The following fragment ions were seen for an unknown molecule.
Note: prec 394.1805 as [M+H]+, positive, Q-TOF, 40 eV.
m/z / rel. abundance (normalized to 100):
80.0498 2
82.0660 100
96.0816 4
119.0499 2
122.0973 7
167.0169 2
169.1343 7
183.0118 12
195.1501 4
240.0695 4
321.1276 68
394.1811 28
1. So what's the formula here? C19H27N3O4S
2. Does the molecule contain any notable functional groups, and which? amide, tertiary amine, sulfonamide, benzene ring, piperidine, pyrrolidine
3. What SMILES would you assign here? C12CCC(CC(NS(=O)(=O)c3cccc4c3OCC4)C1)N2CC(=O)N(C)C
